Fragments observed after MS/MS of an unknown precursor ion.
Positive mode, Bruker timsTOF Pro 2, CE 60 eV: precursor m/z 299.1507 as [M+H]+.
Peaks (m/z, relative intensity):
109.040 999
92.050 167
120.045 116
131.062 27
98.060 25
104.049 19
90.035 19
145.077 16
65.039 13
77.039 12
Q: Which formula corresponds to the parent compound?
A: C16H18N4O2
Q: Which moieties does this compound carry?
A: amide, benzene ring, pyrrolidine, pyrazole
Q: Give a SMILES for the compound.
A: C(=O)(c1cccc(NC(=O)c2cc(C)n[nH]2)c1)N1CCCC1
